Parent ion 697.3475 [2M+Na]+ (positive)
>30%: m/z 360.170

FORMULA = C20H23N3O2
INSTRUMENT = Bruker timsTOF Pro 2
COLLISION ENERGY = 40 eV
CCS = 273.2
